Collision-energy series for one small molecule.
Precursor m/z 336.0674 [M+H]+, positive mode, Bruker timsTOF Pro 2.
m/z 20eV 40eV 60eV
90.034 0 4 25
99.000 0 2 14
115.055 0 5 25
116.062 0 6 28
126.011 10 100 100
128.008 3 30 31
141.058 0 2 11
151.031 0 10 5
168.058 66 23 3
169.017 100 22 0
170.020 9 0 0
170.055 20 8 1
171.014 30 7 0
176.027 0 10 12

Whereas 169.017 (C7H6ClN2O+) is the most intense fragment under gentle conditions, 126.011 (C6H5ClN+) prevails under harsh ones.
Label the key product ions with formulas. 176.027 C10H7ClN+; 169.017 C7H6ClN2O+; 168.058 C9H11ClN+; 151.031 C9H8Cl+; 141.058 C10H7N+; 126.011 C6H5ClN+; 116.062 C9H8+; 115.055 C9H7+
What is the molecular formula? C16H15Cl2N3O
Q: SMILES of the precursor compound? O=C(NCc1ccc(Cl)cn1)N1CCc2c(Cl)cccc2C1
